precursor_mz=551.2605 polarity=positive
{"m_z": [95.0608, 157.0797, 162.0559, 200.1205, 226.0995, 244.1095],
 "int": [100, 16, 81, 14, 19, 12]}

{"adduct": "[2M+H]+", "neutral_mass": "275.1270", "formula": "C14H17N3O3", "smiles": "c1(COC)cc(NCc2c[nH]nc2C)cc(C(=O)O)c1", "instrument": "Bruker timsTOF Pro 2", "collision_energy": "60 eV", "ccs": "213.8"}
